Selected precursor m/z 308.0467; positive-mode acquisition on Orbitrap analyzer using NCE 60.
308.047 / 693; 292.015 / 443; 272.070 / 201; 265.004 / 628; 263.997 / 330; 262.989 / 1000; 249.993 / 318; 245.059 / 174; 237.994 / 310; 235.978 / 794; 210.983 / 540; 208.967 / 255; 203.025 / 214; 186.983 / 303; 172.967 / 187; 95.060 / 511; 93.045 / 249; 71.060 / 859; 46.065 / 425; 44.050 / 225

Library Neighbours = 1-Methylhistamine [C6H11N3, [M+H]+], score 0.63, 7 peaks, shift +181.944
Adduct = [M+H]+
Neutral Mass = 307.0392
Candidate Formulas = C13H11Cl2N5 (+0.9 ppm), C8H10FN5O5S (+2.5 ppm), C8H13N5O4S2 (-4.8 ppm); 34 CHNOPSFCl formulas within 5 ppm
Formula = C13H11Cl2N5
Smiles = CN(C)c1ncnc2c1cnn2-c1ccc(Cl)c(Cl)c1
